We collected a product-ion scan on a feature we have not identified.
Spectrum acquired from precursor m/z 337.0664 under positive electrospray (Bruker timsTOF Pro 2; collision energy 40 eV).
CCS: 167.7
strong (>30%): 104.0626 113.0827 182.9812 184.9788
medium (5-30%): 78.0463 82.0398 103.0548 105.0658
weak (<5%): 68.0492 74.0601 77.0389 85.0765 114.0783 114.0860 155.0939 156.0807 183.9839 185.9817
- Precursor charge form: [M+H]+
- Mass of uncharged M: 336.0586
- Elemental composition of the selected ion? C14H18BrN4O+
- Dominant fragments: 182.9812 C8H8Br+, 113.0827 C4H9N4+, 104.0626 C8H8+
- What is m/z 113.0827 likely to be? C4H9N4+
- Which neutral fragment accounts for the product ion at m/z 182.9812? C6H10N4O
- Which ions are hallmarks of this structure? 77.0389 = phenyl
- Which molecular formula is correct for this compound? C14H17BrN4O
- how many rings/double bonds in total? 8
- Functional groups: amide; benzene ring; aryl bromide
- Structure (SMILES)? CC(=O)N(C)Cc1cn(C(C)c2ccccc2Br)nn1
